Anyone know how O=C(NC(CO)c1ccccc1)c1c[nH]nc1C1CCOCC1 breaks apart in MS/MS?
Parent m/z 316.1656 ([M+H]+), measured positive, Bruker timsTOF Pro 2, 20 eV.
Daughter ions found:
121.0647 ... 3 [C8H9O+]
133.0766 ... 18 [C8H9N2+]
151.0871 ... 7 [C8H11N2O+]
161.0711 ... 7 [C9H9N2O+]
179.0819 ... 100 [C9H11N2O2+]
196.1082 ... 7 [C9H14N3O2+]
299.1391 ... 10 [C17H19N2O3+]
316.1659 ... 13 [C17H22N3O3+]
CCS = 173.6
